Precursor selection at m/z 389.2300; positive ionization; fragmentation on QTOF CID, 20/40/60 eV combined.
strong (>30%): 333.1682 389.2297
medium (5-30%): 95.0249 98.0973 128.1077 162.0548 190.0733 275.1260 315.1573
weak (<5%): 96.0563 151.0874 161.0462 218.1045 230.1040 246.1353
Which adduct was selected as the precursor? [M+H]+. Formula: C19H28N6O3. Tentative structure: CC1CN(C(=O)Cn2cc(NC(=O)c3cnn(C(C)(C)C)c3)cn2)CC(C)O1.
